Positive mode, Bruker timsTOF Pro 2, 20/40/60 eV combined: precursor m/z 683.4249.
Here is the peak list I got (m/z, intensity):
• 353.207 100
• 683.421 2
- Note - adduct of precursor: [2M+Na]+
- Elemental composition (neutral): C17H26N6O
- Give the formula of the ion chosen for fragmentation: C34H52N12NaO2+
